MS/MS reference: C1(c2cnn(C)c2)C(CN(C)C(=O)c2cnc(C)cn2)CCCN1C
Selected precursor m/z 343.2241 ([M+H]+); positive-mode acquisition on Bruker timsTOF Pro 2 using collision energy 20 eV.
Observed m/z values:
```text
[192.150, 100%] C11H18N3+
[343.226, 38%] C18H27N6O+
[135.092, 17%] C8H11N2+
[325.214, 14%] C18H25N6+
[164.083, 10%] C8H10N3O+
[284.188, 9%] C16H22N5+
[110.097, 7%] C7H12N+
[312.183, 5%] C17H22N5O+
[149.108, 5%] C9H13N2+
[161.108, 4%] C10H13N2+
[282.172, 3%] C16H20N5+
[95.062, 2%] C5H7N2+
```
